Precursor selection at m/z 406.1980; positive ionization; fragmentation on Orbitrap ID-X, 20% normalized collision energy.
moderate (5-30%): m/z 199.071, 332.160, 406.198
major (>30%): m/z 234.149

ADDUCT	[M+H]+
FORMULA	C20H27N3O6
FRAGMENTS	332.160 C17H22N3O4+, 234.149 C14H20NO2+, 199.071 C8H11N2O4+
GROUPS	carboxylic acid; ester; amide; imide; secondary amine; urea; benzene ring
SMILES	C(Cc1ccccc1)C(NC(C)C(=O)N1C(=O)N(C)CC1C(=O)O)C(=O)OCC
NAME	imidapril
